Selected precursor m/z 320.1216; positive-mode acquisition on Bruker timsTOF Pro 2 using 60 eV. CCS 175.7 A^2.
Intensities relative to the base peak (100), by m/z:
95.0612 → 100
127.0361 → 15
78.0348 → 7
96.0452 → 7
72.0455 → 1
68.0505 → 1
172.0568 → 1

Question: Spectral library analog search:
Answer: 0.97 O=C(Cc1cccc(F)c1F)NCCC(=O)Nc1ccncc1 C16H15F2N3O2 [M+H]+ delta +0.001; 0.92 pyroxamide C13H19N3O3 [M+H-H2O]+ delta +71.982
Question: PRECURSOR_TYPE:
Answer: [M+H]+
Question: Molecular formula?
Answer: C16H15F2N3O2
Question: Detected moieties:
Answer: amide; benzene ring; pyridine; aryl fluoride
Question: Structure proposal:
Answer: O=C(Cc1c(F)cccc1F)NCCC(=O)Nc1ccncc1
